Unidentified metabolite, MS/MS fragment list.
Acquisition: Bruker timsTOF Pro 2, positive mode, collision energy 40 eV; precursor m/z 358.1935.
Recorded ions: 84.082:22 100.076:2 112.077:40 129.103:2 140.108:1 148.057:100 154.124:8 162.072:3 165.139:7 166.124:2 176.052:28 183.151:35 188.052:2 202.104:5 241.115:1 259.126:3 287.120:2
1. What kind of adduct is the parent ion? [M+H]+
2. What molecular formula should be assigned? C20H24FN3O2
3. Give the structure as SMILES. O=C(NCC1CC1)C1CCCN(C(=O)Cc2c[nH]c3ccc(F)cc23)C1
